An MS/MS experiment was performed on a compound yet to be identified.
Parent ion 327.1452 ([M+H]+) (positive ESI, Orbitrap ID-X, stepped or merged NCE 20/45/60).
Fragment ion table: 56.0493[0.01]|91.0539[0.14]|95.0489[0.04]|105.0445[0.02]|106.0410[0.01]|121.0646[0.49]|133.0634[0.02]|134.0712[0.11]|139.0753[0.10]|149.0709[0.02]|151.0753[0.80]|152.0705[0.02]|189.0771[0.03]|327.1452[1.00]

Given [M+H]+, one obtains M = 327.1452 - 1.0073 = 326.1379 Da.
Filtering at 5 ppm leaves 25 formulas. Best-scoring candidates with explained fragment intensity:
C17H18N4O3 +0.1 ppm, 100%
C10H18N10OS -2.0 ppm, 94%
C11H19N8O2P +3.3 ppm, 100%
C14H19FN4O4 -3.4 ppm, 100%
C10H15FN10O2 +4.8 ppm, 100%
Candidate C17H18N4O3 preferred (+0.1 ppm, RDBE 11); candidates such as C11H19N8O2P achieve the same coverage only with more heteroatom kinds.
Formulas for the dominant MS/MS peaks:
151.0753 C9H11O2+, loss of C8H8N4O
139.0753 C8H11O2+, loss of C9H8N4O
134.0712 C7H8N3+, loss of C10H11NO3
121.0646 C8H9O+, loss of C9H10N4O2; methoxybenzyl
91.0539 C7H7+, loss of C10H12N4O3; benzyl/tropylium
Substructures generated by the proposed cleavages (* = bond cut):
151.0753 *Cc1ccc(OC)cc1OC
139.0753 *c1ccc(OC)cc1OC
134.0712 *c1ccc2nc(C)cn2n1
Best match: COc1ccc(CNC(=O)c2ccc3nc(C)cn3n2)c(OC)c1 [C17H18N4O3]
